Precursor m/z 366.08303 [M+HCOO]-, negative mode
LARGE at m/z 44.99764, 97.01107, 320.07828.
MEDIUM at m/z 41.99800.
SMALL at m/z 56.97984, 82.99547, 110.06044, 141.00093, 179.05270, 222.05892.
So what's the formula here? C16H19NO2S2
Product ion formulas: 320.07828 C16H18NO2S2-; 97.01107 C5H5S-; 41.99800 CNO-
Annotated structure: c1sc(C(=O)NC(c2cccs2)C2CCOCC2)cc1C
Instrument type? Orbitrap ID-X
Collision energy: NCE 15/20/60 merged
